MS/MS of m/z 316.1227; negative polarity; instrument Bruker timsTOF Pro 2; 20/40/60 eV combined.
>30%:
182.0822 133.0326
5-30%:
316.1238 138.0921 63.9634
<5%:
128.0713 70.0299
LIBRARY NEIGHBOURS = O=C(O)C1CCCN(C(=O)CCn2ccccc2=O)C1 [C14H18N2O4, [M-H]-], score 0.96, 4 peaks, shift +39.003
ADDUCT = [M-H]-
NEUTRAL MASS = 317.1297
FORMULA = C14H23NO5S
PRECURSOR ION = C14H22NO5S-
SMILES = CC1(C(=O)O)CCN(C(=O)CCS(=O)(=O)C2CCCC2)C1
